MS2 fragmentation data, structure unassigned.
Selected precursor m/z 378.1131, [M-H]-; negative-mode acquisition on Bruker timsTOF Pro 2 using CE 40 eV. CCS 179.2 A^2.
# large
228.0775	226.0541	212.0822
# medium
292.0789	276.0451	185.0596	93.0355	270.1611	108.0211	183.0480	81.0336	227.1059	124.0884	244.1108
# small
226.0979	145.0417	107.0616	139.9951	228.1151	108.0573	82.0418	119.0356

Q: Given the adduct [M-H]-, what is the neutral mass? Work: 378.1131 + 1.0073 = 379.1204 Da.
Formula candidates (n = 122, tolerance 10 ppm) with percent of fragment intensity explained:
C15H15F2N7O3 -0.2 ppm, 96%
C17H21N3O5S +0.5 ppm, 100%
C16H19FN5O3P -1.5 ppm, 96%
C16H23ClFNO6 +1.5 ppm, 96%
C18H14FN7O2 +2.8 ppm, 96%
The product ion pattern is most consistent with C17H21N3O5S (mass error +0.5 ppm, RDBE 9).
Proposed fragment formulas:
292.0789 C13H14N3O3S-, loss of C4H6O2
276.0451 C12H10N3O3S-, loss of C5H10O2
228.0775 C12H10N3O2-, loss of C5H10O3S
226.0541 C10H12NO3S-, loss of C7H8N2O2
212.0822 C12H10N3O-, loss of C5H10O4S
Substructures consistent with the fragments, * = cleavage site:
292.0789 *n1ccc(NC(=O)c2ccc(S(=O)(=O)C(C)C)cc2)n1
226.0541 *NC(=O)c1ccc(S(=O)(=O)C(C)C)cc1
These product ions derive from CC(C)S(=O)(=O)c1ccc(C(=O)Nc2ccn(C(C)(C)C(=O)O)n2)cc1, molecular formula C17H21N3O5S.
